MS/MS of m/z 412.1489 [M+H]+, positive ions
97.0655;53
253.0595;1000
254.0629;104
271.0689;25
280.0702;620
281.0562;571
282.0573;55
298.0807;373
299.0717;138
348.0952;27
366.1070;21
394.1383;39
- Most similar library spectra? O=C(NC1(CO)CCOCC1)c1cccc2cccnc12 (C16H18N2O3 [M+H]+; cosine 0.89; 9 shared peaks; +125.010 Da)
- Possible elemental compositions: C19H20F3N3O4 (+2.5 ppm), C17H17N9O4 (+3.1 ppm), C22H25N3OS2 (-5.5 ppm), C12H26ClN9OS2 (+6.3 ppm), C12H26FNO13 (+6.8 ppm); 161 CHNOPSFCl formulas within 10 ppm
- Formula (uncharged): C19H20F3N3O4
- Key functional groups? amide; alcohol; benzene ring; trifluoromethyl
- In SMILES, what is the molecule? Cc1cc(=O)c(C(=O)NC2(CCO)CCOC2)nn1-c1cccc(C(F)(F)F)c1
- Which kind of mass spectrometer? Bruker timsTOF Pro 2
- Collision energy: 40 eV
- Collision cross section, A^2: 192.8
